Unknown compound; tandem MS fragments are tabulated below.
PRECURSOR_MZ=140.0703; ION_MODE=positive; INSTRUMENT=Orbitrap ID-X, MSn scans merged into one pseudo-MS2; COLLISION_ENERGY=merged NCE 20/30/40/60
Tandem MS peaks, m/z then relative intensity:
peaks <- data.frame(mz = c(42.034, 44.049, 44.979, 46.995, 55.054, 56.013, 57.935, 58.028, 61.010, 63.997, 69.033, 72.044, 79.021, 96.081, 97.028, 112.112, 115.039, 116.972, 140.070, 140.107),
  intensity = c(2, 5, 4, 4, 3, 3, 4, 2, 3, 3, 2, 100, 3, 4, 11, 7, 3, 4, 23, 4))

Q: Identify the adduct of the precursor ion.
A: [M+H-H2O]+
Q: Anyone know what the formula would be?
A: C7H11NO3
Q: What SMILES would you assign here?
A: CN(C)C(=O)C1(C(=O)O)CC1
